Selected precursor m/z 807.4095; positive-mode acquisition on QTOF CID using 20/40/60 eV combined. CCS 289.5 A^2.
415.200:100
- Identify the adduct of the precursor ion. [2M+Na]+
- What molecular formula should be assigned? C24H28N2O3
- Peak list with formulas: 415.200 C24H28N2NaO3+
